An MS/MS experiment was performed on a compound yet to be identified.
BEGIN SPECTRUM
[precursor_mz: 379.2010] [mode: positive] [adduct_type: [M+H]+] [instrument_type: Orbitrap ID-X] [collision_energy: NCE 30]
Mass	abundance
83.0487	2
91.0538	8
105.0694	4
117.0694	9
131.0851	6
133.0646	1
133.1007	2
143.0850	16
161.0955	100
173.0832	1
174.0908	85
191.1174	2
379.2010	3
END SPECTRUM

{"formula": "C23H26N2O3", "class": "Indoles and derivatives / Indoles", "smiles": "COc1ccc2[nH]cc(CCNC(=O)C3(c4ccccc4)CCOCC3)c2c1"}
